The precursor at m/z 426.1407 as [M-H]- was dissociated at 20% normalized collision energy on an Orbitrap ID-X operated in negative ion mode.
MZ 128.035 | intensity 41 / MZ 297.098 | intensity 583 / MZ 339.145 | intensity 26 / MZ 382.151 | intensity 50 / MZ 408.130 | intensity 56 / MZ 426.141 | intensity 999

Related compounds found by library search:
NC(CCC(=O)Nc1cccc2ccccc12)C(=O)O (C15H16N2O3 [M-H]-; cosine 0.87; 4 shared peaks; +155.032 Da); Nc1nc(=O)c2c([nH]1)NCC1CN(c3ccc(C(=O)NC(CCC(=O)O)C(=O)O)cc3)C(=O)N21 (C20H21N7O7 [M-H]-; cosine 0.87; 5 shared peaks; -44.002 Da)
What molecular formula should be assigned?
C20H21N5O6
Main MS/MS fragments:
408.130 C20H18N5O5-, 382.151 C19H20N5O4-, 128.035 C5H6NO3-
Loss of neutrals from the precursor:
H2O (water) to 408.130, CO2 (carbon dioxide) to 382.151
Class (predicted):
Organic acids and derivatives > Carboxylic acids and derivatives > Amino acids, peptides, and analogues
Compound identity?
(2S)-2-[[4-[2-(4-hydroxy-2-imino-1,7-dihydropyrrolo[2,3-d]pyrimidin-5-yl)ethyl]benzoyl]amino]pentanedioic acid
Can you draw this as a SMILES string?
Nc1nc(=O)c2c(CCc3ccc(C(=O)NC(CCC(=O)O)C(=O)O)cc3)c[nH]c2[nH]1
